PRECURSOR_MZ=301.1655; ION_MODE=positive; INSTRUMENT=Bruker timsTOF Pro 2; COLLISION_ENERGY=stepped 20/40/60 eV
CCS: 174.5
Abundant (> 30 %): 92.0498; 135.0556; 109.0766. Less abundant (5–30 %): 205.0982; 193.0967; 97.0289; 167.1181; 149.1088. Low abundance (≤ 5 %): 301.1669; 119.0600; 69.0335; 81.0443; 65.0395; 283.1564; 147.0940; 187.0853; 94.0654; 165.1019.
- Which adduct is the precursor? [M+H]+
- What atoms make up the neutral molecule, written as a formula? C16H20N4O2
- What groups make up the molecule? amide, pyridine, pyrazole
- Identify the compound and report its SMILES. CCn1cc(C2OCCC2C(=O)NCc2ccccn2)cn1
